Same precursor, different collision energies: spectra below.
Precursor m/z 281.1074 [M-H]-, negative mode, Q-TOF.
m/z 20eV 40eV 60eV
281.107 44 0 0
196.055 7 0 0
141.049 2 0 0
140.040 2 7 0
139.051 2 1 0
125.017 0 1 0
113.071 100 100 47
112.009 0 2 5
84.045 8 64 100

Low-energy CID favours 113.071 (C5H9N2O-), whereas high-energy CID favours 84.045 (C4H6NO-).
{"fragments": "113.071 C5H9N2O-, 84.045 C4H6NO-", "formula": "C12H18N4O2S", "smiles": "CCc1nc(NC(=O)N2CC(C)(C(N)=O)C2)sc1C"}
